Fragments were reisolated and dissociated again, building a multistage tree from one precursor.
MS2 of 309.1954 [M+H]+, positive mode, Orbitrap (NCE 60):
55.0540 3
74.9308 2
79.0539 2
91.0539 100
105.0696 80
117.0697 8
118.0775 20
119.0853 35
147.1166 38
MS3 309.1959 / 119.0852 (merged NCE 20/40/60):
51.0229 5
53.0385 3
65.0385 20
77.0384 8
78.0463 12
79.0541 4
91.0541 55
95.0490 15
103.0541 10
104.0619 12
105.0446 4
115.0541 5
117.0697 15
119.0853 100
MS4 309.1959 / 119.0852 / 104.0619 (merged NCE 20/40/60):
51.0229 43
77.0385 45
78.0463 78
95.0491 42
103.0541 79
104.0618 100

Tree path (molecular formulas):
C20H25N2O+, minus C11H14N2O gives C9H11+, minus CH3 gives C8H8+
Provide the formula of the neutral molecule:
C20H24N2O
What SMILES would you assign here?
c1(C(C)O)nc2ccccc2n1Cc1ccc(C(C)CC)cc1
